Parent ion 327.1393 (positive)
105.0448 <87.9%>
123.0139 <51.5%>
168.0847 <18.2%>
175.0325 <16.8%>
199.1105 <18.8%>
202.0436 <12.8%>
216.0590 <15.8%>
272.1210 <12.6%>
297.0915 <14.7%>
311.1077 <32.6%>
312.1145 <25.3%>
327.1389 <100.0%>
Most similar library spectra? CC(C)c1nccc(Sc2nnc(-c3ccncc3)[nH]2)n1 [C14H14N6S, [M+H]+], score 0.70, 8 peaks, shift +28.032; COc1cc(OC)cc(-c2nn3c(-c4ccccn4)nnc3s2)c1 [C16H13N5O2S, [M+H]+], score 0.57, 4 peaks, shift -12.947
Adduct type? [M+H]+
So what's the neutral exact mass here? 326.1314
Which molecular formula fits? C16H18N6S
Formula, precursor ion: C16H19N6S+
What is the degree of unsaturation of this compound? 11
Which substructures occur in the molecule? pyridine, pyrimidine
Annotation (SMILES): Cc1cc(Sc2nnc(-c3ccncc3)[nH]2)nc(C(C)(C)C)n1
Which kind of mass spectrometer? Bruker timsTOF Pro 2
CE: 40 eV
Collision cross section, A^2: 188.0
